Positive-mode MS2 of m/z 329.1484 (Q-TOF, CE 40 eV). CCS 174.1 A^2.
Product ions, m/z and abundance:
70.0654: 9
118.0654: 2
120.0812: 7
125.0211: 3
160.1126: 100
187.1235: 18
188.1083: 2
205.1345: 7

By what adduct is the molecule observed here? [M+H]+
Neutral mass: 328.1399
What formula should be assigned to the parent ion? C16H20F3N2O2+
Top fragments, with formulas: 187.1235 C12H15N2+, 160.1126 C11H14N+, 120.0812 C8H10N+, 70.0654 C4H8N+
Suggest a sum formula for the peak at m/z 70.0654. C4H8N+
What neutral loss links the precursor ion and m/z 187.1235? C4H5F3O2
Write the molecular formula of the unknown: C16H19F3N2O2
DBE: 7
Functional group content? amide, lactam, benzene ring, trifluoromethyl
Give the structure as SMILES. Cc1ccc(N2CCCC(NC(=O)CCC(F)(F)F)C2=O)cc1
What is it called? 4,4,4-trifluoro-N-[1-(4-methylphenyl)-2-oxopiperidin-3-yl]butanamide
